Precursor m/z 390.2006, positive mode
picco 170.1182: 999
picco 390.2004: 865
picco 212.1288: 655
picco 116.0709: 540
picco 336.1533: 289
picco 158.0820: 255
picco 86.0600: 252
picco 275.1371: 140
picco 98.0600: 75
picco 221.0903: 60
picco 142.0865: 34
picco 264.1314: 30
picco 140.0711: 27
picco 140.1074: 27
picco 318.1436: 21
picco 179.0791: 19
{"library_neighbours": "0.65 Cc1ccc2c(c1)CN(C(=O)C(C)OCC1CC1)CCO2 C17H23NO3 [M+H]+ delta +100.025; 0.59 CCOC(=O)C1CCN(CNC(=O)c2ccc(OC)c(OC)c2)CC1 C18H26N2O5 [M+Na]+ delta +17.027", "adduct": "[M+H]+", "formula": "C18H26F3N3O3", "fragments": "212.1288 C11H18NO3+; 170.1182 C9H16NO2+; 116.0709 C5H10NO2+", "smiles": "Cc1nn(CC(F)(F)F)c(C)c1C1COCCN1C(=O)CCOCC1CC1", "name": "3-(cyclopropylmethoxy)-1-{3-[3,5-dimethyl-1-(2,2,2-trifluoroethyl)-1H-pyrazol-4-yl]morpholin-4-yl}propan-1-one", "instrument": "Bruker timsTOF Pro 2", "collision_energy": "20 eV", "ccs": "186.6"}
